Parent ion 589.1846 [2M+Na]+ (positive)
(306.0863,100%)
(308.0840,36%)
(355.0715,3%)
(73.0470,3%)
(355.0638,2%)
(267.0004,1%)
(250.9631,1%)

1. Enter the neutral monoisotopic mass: 283.0975
2. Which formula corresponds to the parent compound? C14H18ClNO3
3. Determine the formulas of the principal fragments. 306.0863 C14H18ClNNaO3+
4. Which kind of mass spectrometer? Bruker timsTOF Pro 2
5. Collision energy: 20/40/60 eV combined
6. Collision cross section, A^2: 223.4
